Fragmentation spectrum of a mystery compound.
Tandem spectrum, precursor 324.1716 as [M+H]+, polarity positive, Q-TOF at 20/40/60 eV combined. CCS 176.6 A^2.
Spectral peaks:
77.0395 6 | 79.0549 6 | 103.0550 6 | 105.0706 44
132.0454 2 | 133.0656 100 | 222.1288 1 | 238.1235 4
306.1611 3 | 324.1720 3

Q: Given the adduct [M+H]+, what is the neutral mass? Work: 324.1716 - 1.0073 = 323.1643 Da.
formula_candidates=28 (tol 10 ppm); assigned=C19H21N3O2; error=+2.9 ppm; rdbe=11
With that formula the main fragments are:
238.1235 C16H16NO+, loss of C3H6N2O
133.0656 C9H9O+, loss of C10H13N3O
105.0706 C8H9+, loss of C11H13N3O2
103.0550 C8H7+, loss of C11H15N3O2
79.0549 C6H7+, loss of C13H15N3O2
77.0395 C6H5+, loss of C13H17N3O2; phenyl
Putative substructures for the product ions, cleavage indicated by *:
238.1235 *Cc1ccccc1NC(=O)c1cccc(C)c1C
133.0656 *C(=O)c1cccc(C)c1C
105.0706 *c1cccc(C)c1C
103.0550 *c1cccc(C)c1C
Hit: 2,3-dimethyl-N-{2-[(2-oxoimidazolidin-1-yl)methyl]phenyl}benzamide, C19H21N3O2, Cc1cccc(C(=O)Nc2ccccc2CN2CCNC2=O)c1C
